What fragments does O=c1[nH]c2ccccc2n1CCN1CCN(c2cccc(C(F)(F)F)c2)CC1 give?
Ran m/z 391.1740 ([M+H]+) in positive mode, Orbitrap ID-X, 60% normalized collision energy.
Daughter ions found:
x = { 119.0602, 161.0708, 133.0759, 84.0806, 172.0370, 200.0682, 92.0493, 228.0871 };
relInt = { 100, 96, 11, 6, 4, 3, 2, 2 };
assignment = ["C7H7N2+", "C9H9N2O+", "C8H9N2+", "C5H10N+", "C8H5F3N+", "C10H9F3N+", "C6H6N+", "C11H11F3N2+"]
